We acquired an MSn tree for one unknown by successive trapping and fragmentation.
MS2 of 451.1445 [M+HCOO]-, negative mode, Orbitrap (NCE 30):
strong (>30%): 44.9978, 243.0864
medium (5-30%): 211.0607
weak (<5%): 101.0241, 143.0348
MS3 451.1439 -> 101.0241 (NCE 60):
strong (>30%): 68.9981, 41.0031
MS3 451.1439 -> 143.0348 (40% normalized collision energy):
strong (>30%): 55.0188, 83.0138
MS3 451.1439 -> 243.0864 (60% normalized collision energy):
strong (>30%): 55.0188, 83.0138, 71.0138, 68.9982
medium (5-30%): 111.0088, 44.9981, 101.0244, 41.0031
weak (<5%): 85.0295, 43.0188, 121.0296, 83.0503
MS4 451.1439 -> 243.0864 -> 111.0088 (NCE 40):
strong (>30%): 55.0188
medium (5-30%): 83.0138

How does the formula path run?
C18H27O13- -(C14H22O10)-> C4H5O3-
C18H27O13- -(C12H20O9)-> C6H7O4-
C18H27O13- -(C7H12O7)-> C11H15O6- -(C6H12O3)-> C5H3O3-
- From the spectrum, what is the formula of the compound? C17H26O11
- Which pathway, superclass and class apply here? Terpenoids; Monoterpenoids
- Any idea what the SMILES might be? COC(=O)C1=COC(OC2OC(CO)C(O)C(O)C2O)C2C(C)C(O)C(O)C12
- Compound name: 6beta-hydroxyloganin
- Reported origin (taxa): Nyctanthes arbor-tristis, Citharexylum spinosum and others
